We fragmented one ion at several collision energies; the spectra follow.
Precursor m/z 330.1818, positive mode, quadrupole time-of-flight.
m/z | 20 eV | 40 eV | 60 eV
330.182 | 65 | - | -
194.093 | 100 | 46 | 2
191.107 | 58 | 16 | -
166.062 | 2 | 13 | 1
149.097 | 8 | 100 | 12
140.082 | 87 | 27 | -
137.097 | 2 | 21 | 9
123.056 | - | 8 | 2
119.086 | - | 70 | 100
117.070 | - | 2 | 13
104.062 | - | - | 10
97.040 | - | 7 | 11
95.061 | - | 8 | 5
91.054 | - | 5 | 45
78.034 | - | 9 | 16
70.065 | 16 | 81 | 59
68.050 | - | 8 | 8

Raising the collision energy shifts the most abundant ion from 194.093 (C9H12N3O2+) to 119.086 (C9H11+).
1. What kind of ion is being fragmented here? [M+H]+
2. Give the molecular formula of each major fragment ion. 194.093 C9H12N3O2+; 191.107 C12H15O2+; 166.062 C7H8N3O2+; 149.097 C10H13O+; 140.082 C6H10N3O+; 137.097 C9H13O+; 119.086 C9H11+; 117.070 C9H9+
3. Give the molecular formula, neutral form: C18H23N3O3
4. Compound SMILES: C1CCC(c2ncon2)N1C(=O)CCOc1cc(C)cc(C)c1C
